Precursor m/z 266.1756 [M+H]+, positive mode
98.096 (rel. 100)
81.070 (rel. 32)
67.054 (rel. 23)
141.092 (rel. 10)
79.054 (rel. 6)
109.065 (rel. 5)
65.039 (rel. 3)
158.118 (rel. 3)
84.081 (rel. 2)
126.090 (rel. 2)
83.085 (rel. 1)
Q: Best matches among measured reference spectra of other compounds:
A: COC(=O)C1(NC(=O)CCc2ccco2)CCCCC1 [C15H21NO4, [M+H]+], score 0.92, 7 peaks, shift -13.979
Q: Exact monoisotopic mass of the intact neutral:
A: 265.1678
Q: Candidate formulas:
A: C8H23N7OS (-0.6 ppm), C15H23NO3 (+2.0 ppm), C12H24FNO4 (-2.3 ppm), C9H24N5O2P (+5.9 ppm), C8H20FN7O2 (+7.8 ppm); 8 CHNOPSFCl formulas within 10 ppm
Q: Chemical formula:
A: C15H23NO3
Q: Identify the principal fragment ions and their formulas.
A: 141.092 C8H13O2+; 98.096 C6H12N+; 81.070 C6H9+; 79.054 C6H7+; 67.054 C5H7+
Q: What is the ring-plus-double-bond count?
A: 5
Q: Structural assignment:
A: COC(=O)C1(NC(=O)CC2C=CCC2)CCCCC1
Q: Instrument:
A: Bruker timsTOF Pro 2
Q: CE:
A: 40 eV
Q: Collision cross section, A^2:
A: 160.0
